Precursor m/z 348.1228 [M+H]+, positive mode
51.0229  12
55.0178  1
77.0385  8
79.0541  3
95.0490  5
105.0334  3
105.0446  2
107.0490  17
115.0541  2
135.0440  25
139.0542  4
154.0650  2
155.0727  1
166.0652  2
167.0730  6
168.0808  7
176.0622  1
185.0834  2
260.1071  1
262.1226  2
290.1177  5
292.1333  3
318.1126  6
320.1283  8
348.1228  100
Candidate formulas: C21H17NO4 (-0.7 ppm), C11H21ClF3N5S (-0.9 ppm), C16H20F3NO2S (-3.3 ppm), C11H19Cl2N9 (+4.3 ppm), C10H19F2N3O8 (+4.3 ppm); 39 CHNOPSFCl formulas within 5 ppm
Candidate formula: C21H17NO4
Which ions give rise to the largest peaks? 320.1283 C20H18NO3+; 168.0808 C12H10N+; 135.0440 C8H7O2+; 107.0490 C7H7O+; 77.0385 C6H5+
What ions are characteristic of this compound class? 135.0440 = methylenedioxybenzyl or methoxybenzoyl; 107.0490 = hydroxybenzyl; 77.0385 = phenyl
SMILES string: c1cc2c(cc1Cc1cncc(Cc3ccc4c(c3)OCO4)c1)OCO2
Instrument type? Orbitrap ID-X, MSn scans merged into one pseudo-MS2
Collision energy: stepped or merged NCE 20/40/60/75
